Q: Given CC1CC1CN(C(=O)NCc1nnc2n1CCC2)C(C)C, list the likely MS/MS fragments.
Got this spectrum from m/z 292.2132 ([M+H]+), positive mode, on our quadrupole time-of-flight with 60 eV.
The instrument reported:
93.057:86 [C6H7N+];94.065:31 [C6H8N+];110.071:100 [C5H8N3+];122.072:999 [C6H8N3+];
165.077:144 [C7H9N4O+]
Collision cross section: 174.1
